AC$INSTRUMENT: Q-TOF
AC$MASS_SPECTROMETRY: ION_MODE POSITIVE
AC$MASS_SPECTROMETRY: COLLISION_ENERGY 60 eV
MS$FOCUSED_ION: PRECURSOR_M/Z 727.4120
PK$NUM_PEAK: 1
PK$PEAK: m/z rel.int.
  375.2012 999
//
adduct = [2M+Na]+
neutral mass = 352.2111
formula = C17H28N4O4
